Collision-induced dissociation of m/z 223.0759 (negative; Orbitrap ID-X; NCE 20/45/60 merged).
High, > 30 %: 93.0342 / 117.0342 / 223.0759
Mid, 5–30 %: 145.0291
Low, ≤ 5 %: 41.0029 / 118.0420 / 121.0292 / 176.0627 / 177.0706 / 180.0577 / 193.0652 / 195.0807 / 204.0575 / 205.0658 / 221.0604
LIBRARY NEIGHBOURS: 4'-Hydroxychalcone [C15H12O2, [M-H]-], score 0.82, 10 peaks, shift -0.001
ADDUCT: [M-H]-
FORMULA: C15H12O2
FRAGMENTS: 145.0291 C9H5O2-, 117.0342 C8H5O-, 93.0342 C6H5O-
CLASS: Phenylpropanoids and polyketides > Linear 1,3-diarylpropanoids > Chalcones and dihydrochalcones
SMILES: O=C(C=Cc1ccc(O)cc1)c1ccccc1
NAME: 4-Hydroxychalcone
